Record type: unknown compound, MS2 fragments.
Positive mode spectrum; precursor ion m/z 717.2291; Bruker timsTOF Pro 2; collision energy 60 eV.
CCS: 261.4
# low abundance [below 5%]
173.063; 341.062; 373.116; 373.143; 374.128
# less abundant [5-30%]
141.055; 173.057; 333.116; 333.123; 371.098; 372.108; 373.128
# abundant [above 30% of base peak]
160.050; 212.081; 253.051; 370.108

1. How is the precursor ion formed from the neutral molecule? [2M+Na]+
2. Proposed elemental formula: C18H21NO4S
3. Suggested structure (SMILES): CCOc1ccc(OCC)c(S(=O)(=O)N2CCc3ccccc32)c1
